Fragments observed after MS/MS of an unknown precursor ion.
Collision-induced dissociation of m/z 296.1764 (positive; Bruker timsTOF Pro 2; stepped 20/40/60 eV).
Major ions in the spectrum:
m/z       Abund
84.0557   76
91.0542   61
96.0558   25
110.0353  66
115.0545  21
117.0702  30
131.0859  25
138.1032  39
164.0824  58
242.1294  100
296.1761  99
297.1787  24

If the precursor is [M+H]+, then M = 296.1764 - 1.0073 = 295.1691 Da.
Filtering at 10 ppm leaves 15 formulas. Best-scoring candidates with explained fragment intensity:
C10H23ClFN7 +1.3 ppm, 57%
C15H22FN3O2 -1.6 ppm, 76%
C18H21N3O +2.2 ppm, 95%
C8H19F2N9O +3.6 ppm, 60%
C15H25N3OS -9.2 ppm, 76%
Most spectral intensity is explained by C18H21N3O; it sits at +2.2 ppm with RDBE 10.
Main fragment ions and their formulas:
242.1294 C14H16N3O+, loss of C4H6
164.0824 C8H10N3O+, loss of C10H12
110.0353 C4H4N3O+, loss of C14H18
91.0542 C7H7+, loss of C11H15N3O; benzyl/tropylium
84.0557 C3H6N3+, loss of C15H16O
Verdict: C(C(=O)Nc1ccnn1CC1CC1)C1CC1c1ccccc1 (formula C18H21N3O).
